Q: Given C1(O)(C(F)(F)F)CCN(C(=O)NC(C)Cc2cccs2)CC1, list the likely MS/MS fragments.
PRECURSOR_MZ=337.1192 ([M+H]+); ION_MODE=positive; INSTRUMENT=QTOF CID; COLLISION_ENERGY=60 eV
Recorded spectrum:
77.0197 24
83.0293 5
85.0448 12
91.0546 7
95.0292 18
97.0107 100
99.0065 6
103.0354 11
105.0513 10
115.0356 54
125.0216 12
125.0424 10
132.0620 21
135.0418 17
152.0687 14
196.0589 9
Ion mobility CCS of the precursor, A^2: 169.6
